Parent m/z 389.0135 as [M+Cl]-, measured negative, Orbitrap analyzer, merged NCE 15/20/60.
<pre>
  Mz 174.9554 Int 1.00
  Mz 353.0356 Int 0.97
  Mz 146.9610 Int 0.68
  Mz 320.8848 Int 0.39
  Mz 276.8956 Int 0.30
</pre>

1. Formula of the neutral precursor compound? C15H15ClN2O4S
2. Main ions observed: 353.0356 C15H14ClN2O4S-
3. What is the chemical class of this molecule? Anilides
4. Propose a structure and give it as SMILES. Cc1cccc(C)c1NC(=O)c1cc(S(N)(=O)=O)c(Cl)cc1O
5. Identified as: Xipamide
